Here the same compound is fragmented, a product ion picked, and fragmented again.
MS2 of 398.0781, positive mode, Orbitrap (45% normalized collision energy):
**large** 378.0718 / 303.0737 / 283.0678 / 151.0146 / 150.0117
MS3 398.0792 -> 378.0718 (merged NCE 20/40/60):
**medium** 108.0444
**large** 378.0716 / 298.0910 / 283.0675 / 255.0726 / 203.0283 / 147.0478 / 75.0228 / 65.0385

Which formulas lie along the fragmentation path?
C17H15F3N3O3S+ -(FH)-> C17H14F2N3O3S+
Which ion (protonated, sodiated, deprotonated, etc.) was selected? [M+H]+
What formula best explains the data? C17H14F3N3O3S
Assigned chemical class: Pyrazoles
Output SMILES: c1cc(S(N)(=O)=O)ccc1-n1nc(C(F)F)cc1-c1ccc(OC)c(F)c1
Identity: Deracoxib
